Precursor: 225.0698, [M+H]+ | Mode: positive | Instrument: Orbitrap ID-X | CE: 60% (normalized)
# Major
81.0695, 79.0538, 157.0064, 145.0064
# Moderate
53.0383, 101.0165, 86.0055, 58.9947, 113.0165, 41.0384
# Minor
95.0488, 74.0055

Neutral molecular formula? C10H12N2O2S. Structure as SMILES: s1c(C(=O)O)cnc1N1CC2CCC1C2.
